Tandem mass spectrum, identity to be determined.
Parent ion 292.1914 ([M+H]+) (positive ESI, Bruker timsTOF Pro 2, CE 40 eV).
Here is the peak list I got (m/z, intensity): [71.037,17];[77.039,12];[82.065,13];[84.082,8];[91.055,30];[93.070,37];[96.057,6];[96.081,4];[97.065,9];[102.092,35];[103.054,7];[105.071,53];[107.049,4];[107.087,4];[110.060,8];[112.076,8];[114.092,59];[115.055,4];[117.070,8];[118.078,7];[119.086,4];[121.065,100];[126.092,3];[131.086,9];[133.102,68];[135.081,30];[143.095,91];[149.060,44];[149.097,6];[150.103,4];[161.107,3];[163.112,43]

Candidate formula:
C17H25NO3
In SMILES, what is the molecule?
Cc1ccc(C(C)C)cc1OCC(=O)N1CC(C)(CO)C1
